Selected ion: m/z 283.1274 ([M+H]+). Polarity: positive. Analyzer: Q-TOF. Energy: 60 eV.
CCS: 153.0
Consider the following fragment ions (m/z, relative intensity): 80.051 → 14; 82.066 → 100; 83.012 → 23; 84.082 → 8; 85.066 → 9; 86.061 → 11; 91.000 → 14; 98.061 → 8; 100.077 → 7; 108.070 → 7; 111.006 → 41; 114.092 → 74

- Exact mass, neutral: 282.1191
- Annotated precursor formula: C11H18F3N2O3+
- For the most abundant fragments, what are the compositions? 114.092 C6H12NO+, 111.006 C3H2F3O+, 91.000 C3HF2O+, 83.012 C2H2F3+, 82.066 C5H8N+
- Assign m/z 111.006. C3H2F3O+
- Identify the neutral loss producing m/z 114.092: C5H6F3NO2
- Which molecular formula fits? C11H17F3N2O3
- What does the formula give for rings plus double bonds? 3
- Does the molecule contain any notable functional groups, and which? amide, methoxy, pyrrolidine, trifluoromethyl
- Report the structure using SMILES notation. CNC(=O)C1(COC)CCCN1C(=O)CC(F)(F)F
